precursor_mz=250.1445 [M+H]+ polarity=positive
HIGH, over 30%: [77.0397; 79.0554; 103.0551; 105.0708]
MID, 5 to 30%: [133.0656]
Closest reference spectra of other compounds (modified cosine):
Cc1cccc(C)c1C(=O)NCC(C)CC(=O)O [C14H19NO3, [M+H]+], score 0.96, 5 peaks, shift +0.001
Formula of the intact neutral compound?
C14H19NO3
Which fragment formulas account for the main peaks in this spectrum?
133.0656 C9H9O+; 105.0708 C8H9+; 103.0551 C8H7+; 77.0397 C6H5+
Diagnostic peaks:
77.0397 = phenyl
Suggested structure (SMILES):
Cc1cc(C)cc(C(=O)NCC2COCC2O)c1
Which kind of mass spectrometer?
Bruker timsTOF Pro 2
Energy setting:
60 eV
CCS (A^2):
160.1
